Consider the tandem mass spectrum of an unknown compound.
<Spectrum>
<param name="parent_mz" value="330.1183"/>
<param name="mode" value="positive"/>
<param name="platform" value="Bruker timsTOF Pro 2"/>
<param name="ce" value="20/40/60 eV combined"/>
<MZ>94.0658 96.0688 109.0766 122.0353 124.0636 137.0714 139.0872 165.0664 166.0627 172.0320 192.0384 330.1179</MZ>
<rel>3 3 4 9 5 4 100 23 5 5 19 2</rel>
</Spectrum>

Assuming [M+H]+, subtracting the adduct gives 330.1183 - 1.0073 = 329.1110 Da for the neutral.
Elemental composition C13H14F3N5O2 (+3.2 ppm, RDBE 8), picked from 53 formulas within 10 ppm.
Assigned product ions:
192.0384 C6H5F3N3O+, loss of C7H10N2O
172.0320 C6H4F2N3O+, loss of C7H11FN2O
166.0627 C7H8N3O2+, loss of C6H7F3N2
165.0664 C8H9N2O2+, loss of C5H6F3N3
137.0714 C7H9N2O+, loss of C6H6F3N3O
122.0353 C5H4N3O+, loss of C8H11F3N2O
109.0766 C6H9N2+, loss of C7H6F3N3O2
Substructure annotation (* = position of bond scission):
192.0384 *C(=O)Nc1ccn(CC(F)(F)F)n1
165.0664 *C(=O)Nc1c(C)ccn(C)c1=O
137.0714 *Nc1c(C)ccn(C)c1=O
122.0353 *Cn1ccc(NC(*)=O)n1
This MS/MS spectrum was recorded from C(F)(F)(F)Cn1ccc(NC(=O)Nc2c(C)ccn(C)c2=O)n1, which has the formula C13H14F3N5O2.
